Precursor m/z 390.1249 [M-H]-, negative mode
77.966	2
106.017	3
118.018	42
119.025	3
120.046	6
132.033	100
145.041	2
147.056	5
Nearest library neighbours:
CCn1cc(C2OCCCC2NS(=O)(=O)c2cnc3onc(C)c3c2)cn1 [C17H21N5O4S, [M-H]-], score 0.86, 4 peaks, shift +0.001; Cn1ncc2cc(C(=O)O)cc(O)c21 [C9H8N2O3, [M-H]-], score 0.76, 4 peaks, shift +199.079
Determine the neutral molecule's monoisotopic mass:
391.1314
Determine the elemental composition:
C17H21N5O4S
Assign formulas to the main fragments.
147.056 C8H7N2O-; 120.046 C7H6NO-
Structure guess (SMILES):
c12cc(S(=O)(=O)NC3CCCOC3c3cnn(C)c3)cnc1onc2CC
Which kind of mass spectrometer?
Bruker timsTOF Pro 2
Energy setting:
60 eV
Collision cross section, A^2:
186.2
